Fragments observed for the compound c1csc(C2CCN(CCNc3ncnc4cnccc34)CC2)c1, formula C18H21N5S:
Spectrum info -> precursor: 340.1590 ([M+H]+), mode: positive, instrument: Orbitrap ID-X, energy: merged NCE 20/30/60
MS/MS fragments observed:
strong (>30%): 173.082 340.159
medium (5-30%): 44.049 194.100
weak (<5%): 58.065 84.080 168.084
